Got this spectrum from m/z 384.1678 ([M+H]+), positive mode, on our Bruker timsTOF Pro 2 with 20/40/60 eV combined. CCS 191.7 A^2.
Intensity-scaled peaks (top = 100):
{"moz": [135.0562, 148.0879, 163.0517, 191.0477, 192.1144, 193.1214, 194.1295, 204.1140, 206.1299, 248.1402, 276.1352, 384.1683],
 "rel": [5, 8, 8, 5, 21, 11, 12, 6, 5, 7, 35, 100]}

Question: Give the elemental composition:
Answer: C19H21N5O4
Question: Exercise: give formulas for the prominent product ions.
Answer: 194.1295 C10H16N3O+; 192.1144 C10H14N3O+; 163.0517 C8H7N2O2+
Question: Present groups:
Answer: amide, pyridine, morpholine, furan
Question: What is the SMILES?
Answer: CN(C(=O)CCc1nc(-c2ccoc2)no1)c1ccc(N2CCOCC2)nc1
Question: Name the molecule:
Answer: 3-[3-(furan-3-yl)-1,2,4-oxadiazol-5-yl]-N-methyl-N-[6-(morpholin-4-yl)pyridin-3-yl]propanamide
